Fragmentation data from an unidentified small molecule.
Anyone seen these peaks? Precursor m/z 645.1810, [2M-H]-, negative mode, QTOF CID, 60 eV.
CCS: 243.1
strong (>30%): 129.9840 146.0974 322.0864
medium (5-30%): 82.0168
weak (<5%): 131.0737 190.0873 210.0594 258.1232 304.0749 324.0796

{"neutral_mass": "323.0940", "precursor_ion": "C28H33N6O8S2-", "fragments": "322.0864 C14H16N3O4S-, 146.0974 C10H12N-", "formula": "C14H17N3O4S", "rdbe": "8", "groups": "carboxylic acid, aniline nitrogen, sulfonamide, benzene ring, imidazole", "smiles": "CCC(Cc1ccc(NS(=O)(=O)c2c[nH]cn2)cc1)C(=O)O"}
